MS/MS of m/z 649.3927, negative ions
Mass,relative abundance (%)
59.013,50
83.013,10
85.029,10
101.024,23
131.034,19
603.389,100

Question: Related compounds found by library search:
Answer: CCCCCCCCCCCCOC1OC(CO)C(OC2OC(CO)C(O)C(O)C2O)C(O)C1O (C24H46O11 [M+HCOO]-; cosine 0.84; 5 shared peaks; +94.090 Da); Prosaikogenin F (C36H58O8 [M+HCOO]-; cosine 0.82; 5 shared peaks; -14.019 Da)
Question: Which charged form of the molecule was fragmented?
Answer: [M+HCOO]-
Question: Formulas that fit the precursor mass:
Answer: C32H61O6PS (+3.1 ppm), C24H57N6O9P (+3.4 ppm), C35H56O8 (-5.0 ppm); 107 CHNOPSFCl formulas within 5 ppm
Question: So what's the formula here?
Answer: C35H56O8
Question: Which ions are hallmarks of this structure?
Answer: 59.013 = acetate or sugar cross-ring ion
Question: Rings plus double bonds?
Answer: 8
Question: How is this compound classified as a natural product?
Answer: Terpenoids > Triterpenoids > Ursane and Taraxastane triterpenoids
Question: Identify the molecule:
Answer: ziyuglycoside II
Question: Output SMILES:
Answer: C12C3=CCC4C5(C)CCC(OC6OCC(O)C(O)C6O)C(C)(C)C5CCC4(C)C3(C)CCC1(C(=O)O)CCC(C)C2(C)O
Question: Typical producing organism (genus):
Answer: Sanguisorba
Question: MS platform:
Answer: Orbitrap ID-X, MSn scans merged into one pseudo-MS2
Question: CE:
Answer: stepped or merged NCE 15/20/40/60
